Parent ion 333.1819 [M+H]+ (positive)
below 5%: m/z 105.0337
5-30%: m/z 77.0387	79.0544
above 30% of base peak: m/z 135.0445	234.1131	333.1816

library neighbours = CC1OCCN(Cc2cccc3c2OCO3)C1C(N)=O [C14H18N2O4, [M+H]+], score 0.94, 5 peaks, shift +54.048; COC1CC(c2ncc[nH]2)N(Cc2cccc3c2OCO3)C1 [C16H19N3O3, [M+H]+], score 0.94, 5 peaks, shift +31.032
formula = C18H24N2O4
smiles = COC1CC(C(=O)N2CCCC2)N(Cc2cccc3c2OCO3)C1
instrument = Bruker timsTOF Pro 2
collision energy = 20/40/60 eV combined
ccs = 173.8
